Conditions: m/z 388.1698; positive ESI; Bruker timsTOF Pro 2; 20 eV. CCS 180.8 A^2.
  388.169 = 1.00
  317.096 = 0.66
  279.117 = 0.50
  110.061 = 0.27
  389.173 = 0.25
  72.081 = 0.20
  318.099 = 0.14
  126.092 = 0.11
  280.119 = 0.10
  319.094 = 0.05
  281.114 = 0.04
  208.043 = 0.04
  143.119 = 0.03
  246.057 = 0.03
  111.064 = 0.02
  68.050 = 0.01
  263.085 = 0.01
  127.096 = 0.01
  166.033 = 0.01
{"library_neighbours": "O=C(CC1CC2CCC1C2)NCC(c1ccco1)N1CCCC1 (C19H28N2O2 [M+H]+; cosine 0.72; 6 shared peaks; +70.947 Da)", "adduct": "[M+H]+", "candidate_formulas": "C11H27FN7O3PS (+1.9 ppm), C20H25N3O3S (+2.2 ppm), C13H22FN9O2S (+6.2 ppm), C18H24F3N3OS (+8.5 ppm); 93 CHNOPSFCl formulas within 10 ppm", "formula": "C20H25N3O3S", "precursor_ion": "C20H26N3O3S+", "groups": "amide, thioether, benzene ring, pyrrolidine", "smiles": "Cc1noc(C)c1CSc1ccccc1C(=O)NCCC(=O)N1CCCC1"}
